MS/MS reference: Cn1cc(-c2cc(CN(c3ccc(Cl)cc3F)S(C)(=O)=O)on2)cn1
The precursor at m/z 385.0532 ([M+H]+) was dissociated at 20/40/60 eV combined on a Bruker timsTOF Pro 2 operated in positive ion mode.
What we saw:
{"Mz": [385.0539, 306.0682, 108.0561, 305.0608, 150.0665, 156.0016],
 "I": [1.00, 0.88, 0.66, 0.53, 0.22, 0.16],
 "annotation": ["C15H15ClFN4O3S+", "", "C5H6N3+", "C14H11ClFN4O+", "C7H8N3O+", "C7H4ClFN+"]}
